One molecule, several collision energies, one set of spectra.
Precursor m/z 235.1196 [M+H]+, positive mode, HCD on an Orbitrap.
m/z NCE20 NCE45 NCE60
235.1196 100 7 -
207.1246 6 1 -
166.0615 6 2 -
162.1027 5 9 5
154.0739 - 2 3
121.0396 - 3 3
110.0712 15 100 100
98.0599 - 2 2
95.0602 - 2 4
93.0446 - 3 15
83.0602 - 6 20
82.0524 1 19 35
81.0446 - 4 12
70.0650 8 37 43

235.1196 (C11H15N4O2+) is most intense at low collision energy but is overtaken by 110.0712 (C5H8N3+) at high collision energy.
- Formula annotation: C11H14N4O2
- Tentative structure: O=C1NC(Cc2cnc[nH]2)C(=O)N2CCCC12
- Proposed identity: Cyclo(his-pro)
